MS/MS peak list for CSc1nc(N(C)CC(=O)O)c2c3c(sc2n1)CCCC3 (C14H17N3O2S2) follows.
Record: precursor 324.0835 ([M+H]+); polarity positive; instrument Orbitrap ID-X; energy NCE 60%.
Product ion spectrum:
mass | RA | Ion
:--- | :--- | :---
61.010 | 0.061 | 
88.021 | 0.092 | 
171.091 | 0.081 | 
191.981 | 0.078 | C8H4N2S2+
212.031 | 0.158 | 
220.012 | 0.822 | C10H8N2S2+
230.075 | 0.144 | C12H12N3S+
235.036 | 0.636 | C11H11N2S2+
250.047 | 0.075 | C11H12N3S2+
262.047 | 0.201 | C12H12N3S2+
263.054 | 0.142 | 
278.078 | 1.000 | C13H16N3S2+
